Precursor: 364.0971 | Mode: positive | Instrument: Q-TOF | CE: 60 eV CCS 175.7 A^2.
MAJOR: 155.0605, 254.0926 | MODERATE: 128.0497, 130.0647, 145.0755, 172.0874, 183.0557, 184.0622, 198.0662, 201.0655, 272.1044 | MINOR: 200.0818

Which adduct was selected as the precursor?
[M+H]+
Formulas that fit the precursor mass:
C16H17N3O5S (+2.6 ppm), C11H18ClF4N5S (-2.6 ppm), C15H19ClFNO6 (+3.7 ppm), C14H11F6N5 (-5.6 ppm), C12H13N9O3S (+10.0 ppm); 109 CHNOPSFCl formulas within 10 ppm
So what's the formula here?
C16H17N3O5S
Structure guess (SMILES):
C(NC(=O)C1CCS(=O)(=O)C1)c1cccc(-n2ccc(C(=O)O)n2)c1
